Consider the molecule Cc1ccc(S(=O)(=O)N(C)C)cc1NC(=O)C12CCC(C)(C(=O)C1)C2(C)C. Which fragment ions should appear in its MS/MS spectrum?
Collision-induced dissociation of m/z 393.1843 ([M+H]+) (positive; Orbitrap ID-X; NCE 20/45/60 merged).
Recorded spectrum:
S (> 30 %)	393.1803 / 123.1169 [C9H15+]
M (5–30 %)	144.0807 / 284.1650 [C18H22NO2+] / 179.1068 [C11H15O2+] / 205.0764 / 215.0849 [C9H15N2O2S+] / 81.0700 [C6H9+] / 44.0494 [C2H6N+] / 233.0709 / 151.1116 [C10H15O+] / 302.1753
